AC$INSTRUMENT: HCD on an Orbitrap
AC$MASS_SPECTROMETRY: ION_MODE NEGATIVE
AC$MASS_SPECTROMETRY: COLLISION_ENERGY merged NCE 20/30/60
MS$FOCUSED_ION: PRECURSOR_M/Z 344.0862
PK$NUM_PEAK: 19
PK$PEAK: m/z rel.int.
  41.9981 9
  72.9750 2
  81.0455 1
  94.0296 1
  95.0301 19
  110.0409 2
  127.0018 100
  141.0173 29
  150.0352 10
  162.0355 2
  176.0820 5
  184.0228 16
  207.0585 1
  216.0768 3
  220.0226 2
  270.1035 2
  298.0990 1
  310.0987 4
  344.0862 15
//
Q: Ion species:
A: [M-H]-
Q: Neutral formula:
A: C17H16FN3O2S
Q: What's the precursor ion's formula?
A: C17H15FN3O2S-
Q: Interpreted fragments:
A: 141.0173 C7H6FS-; 127.0018 C6H4FS-; 95.0301 C6H4F-
Q: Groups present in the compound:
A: amide, thioether, benzene ring, furan, pyrazole, aryl fluoride
Q: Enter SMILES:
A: Cn1nccc1-c1ccc(CNC(=O)CSc2ccc(F)cc2)o1
